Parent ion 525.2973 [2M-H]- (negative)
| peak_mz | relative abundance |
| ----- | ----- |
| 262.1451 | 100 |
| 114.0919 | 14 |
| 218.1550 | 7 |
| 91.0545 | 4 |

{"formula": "C15H21NO3", "fragments": "262.1451 C15H20NO3-, 218.1550 C14H20NO-, 114.0919 C6H12NO-, 91.0545 C7H7-", "rdbe": "6", "groups": "carboxylic acid; amide; benzene ring", "smiles": "CCC(CC)C(=O)NCCc1cccc(C(=O)O)c1", "instrument": "Bruker timsTOF Pro 2", "collision_energy": "stepped 20/40/60 eV", "ccs": "225.9"}
